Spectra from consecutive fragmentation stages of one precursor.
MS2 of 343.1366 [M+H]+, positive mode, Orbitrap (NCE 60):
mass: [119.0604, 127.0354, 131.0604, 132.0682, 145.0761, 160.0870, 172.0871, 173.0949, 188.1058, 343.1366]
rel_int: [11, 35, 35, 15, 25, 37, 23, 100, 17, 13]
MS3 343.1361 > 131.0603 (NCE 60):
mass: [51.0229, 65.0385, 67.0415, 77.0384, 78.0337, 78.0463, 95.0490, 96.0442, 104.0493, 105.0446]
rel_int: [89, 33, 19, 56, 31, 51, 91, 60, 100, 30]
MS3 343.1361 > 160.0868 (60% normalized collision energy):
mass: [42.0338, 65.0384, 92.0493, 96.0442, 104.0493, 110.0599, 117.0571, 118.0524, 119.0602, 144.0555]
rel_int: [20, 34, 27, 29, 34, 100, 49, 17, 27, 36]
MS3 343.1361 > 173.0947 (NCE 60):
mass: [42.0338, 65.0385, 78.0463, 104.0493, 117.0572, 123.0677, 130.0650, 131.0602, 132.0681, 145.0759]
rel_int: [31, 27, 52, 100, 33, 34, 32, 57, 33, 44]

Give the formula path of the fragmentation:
C18H17F2N4O+ -(C10H10F2N2O)-> C8H7N2+
C18H17F2N4O+ -(C9H7F2NO)-> C9H10N3+
C18H17F2N4O+ -(C8H6F2NO)-> C10H11N3+
FORMULA	C18H16F2N4O
SMILES	Fc1ccc(CC(=O)NCc2ccnc(-c3cnn(C)c3)c2)c(F)c1
